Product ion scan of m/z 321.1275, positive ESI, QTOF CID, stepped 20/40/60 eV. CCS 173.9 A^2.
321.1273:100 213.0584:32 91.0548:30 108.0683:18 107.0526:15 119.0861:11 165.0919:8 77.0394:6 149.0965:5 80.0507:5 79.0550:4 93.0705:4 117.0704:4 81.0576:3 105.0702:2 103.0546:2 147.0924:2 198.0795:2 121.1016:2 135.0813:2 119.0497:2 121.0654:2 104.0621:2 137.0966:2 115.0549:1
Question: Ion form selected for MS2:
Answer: [M+H]+
Question: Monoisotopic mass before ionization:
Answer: 320.1195
Question: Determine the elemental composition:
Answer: C16H20N2O3S
Question: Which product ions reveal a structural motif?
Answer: 91.0548 = benzyl/tropylium; 77.0394 = phenyl
Question: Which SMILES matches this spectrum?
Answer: O(C)c1ccc(C(C)C)cc1S(=O)(=O)Nc1ncccc1C
